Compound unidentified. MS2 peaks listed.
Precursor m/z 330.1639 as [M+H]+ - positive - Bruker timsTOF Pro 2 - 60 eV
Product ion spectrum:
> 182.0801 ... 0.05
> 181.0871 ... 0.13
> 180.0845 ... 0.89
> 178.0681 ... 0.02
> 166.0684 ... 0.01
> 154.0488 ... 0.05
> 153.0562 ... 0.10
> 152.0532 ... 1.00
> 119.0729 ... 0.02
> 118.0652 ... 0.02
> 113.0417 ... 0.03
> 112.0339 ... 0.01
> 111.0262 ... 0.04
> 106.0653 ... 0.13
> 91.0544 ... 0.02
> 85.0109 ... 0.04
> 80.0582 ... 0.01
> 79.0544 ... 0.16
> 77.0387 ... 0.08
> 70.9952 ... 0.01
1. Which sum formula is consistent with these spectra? C18H23N3OS
2. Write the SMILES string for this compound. NC(=O)C(NCCCc1nc2c(s1)CCCC2)c1ccccc1
